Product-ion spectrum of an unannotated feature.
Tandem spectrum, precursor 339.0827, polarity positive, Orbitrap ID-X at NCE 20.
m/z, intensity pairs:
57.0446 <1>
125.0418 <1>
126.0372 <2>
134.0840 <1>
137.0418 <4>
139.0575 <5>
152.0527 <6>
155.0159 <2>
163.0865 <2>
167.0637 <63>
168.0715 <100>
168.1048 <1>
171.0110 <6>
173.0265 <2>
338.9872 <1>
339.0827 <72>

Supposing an [M+H]+ ion, M works out to 339.0827 - 1.0073 = 338.0754 Da.
53 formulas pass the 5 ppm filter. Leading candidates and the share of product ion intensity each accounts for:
C10H19ClN6OS2 +1.2 ppm, 95%
C15H18N2O3S2 -1.4 ppm, 100%
C9H19N6O2PS2 +1.7 ppm, 96%
C12H16F2N2O5S +1.8 ppm, 100%
C13H12F2N6OS -2.1 ppm, 100%
Candidate C15H18N2O3S2 preferred (-1.4 ppm, RDBE 8); candidates such as C12H16F2N2O5S achieve the same coverage only with more heteroatom kinds.
Given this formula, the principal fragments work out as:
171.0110 C7H7O3S+, loss of C8H12N2S
168.0715 C8H12N2S+, loss of C7H7O3S
167.0637 C8H11N2S+, loss of C7H8O3S
152.0527 C8H10NS+, loss of C7H9NO3S
137.0418 C8H9S+, loss of C7H10N2O3S
With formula C15H18N2O3S2, the structure that explains the spectrum is CCc1ccc(C(C)=NNS(=O)(=O)c2ccc(OC)cc2)s1.
